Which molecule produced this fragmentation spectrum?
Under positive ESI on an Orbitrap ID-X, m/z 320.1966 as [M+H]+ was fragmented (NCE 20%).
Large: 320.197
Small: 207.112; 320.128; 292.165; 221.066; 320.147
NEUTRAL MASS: 319.1896
PRECURSOR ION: C17H26N3O3+
FORMULA: C17H25N3O3
RDBE: 7
GROUPS: amide; tertiary amine
SMILES: C1CCc2c(C(=O)N3CCCN(C4CCOC4)CC3)noc2C1
NAME: 3-[4-(oxolan-3-yl)-1,4-diazepane-1-carbonyl]-4,5,6,7-tetrahydro-1,2-benzoxazole
